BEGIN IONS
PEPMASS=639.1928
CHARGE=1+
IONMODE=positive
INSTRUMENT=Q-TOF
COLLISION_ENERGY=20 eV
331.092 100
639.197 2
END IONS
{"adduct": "[2M+Na]+", "formula": "C15H12N6O2"}
